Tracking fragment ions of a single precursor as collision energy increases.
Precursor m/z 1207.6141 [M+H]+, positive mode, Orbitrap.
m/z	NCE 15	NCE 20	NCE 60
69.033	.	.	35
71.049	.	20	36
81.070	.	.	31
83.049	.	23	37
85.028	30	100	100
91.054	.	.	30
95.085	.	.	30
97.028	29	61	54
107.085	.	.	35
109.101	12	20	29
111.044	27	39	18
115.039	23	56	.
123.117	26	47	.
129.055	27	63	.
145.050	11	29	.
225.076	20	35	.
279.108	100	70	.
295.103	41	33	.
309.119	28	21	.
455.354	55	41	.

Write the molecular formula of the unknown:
C58H94O26
Compound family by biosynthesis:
Terpenoids / Triterpenoids / Oleanane triterpenoids
In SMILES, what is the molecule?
CC(C)=CC1CC(C)(O)C2C3CCC4C5(C)CCC(OC6OCC(O)C(OC7OC(COC8OC(CO)C(O)C(O)C8O)C(O)C(O)C7OC7OCC(O)C(O)C7O)C6OC6OC(C)C(O)C(O)C6O)C(C)(C)C5CCC4(C)C34COC2(C4)O1
Annotated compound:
Jujuboside A
